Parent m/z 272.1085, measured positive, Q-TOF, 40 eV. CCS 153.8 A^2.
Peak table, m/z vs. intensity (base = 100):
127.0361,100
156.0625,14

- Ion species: [M+H]+
- What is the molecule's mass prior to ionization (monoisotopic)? 271.1020
- Which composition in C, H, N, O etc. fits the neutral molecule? C13H15F2NO3
- State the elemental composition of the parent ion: C13H16F2NO3+
- Proposed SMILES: CCC(=O)N(CCC(=O)O)Cc1cccc(F)c1F
